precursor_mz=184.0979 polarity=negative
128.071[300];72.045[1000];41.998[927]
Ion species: [M-H]-. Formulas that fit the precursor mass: C9H15NO3 (-0.1 ppm). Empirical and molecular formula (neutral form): C9H15NO3. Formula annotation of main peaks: 128.071 C6H10NO2-, 72.045 C3H6NO-, 41.998 CNO-. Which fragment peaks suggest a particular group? 41.998 = cyanate. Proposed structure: CCC(=O)NC1CCC(C(=O)O)C1. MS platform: Orbitrap ID-X. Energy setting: NCE 60.
